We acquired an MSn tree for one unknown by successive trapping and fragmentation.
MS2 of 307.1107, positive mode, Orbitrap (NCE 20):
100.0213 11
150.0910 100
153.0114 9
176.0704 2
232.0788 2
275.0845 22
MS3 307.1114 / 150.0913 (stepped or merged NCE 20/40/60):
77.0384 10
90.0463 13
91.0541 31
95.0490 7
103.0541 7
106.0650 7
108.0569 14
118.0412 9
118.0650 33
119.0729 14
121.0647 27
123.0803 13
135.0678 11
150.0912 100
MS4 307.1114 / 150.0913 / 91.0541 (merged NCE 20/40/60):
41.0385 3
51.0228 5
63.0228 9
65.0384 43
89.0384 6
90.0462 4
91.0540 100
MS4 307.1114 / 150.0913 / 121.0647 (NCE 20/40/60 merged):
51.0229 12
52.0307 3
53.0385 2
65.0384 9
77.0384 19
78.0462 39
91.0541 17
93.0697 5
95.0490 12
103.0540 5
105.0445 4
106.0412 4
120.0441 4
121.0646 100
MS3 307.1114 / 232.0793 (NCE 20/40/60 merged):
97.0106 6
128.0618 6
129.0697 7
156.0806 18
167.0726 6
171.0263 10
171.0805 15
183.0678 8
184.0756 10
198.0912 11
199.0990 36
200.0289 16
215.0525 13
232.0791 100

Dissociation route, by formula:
C15H19N2O3S+, minus C6H7NO2S gives C9H12NO+, minus C2H5NO gives C7H7+
C15H19N2O3S+, minus C6H7NO2S gives C9H12NO+, minus CH3N gives C8H9O+
ADDUCT: [M+H]+
FORMULA: C15H18N2O3S
SMILES: COc1cccc(C(CNC(=O)Nc2cccs2)OC)c1
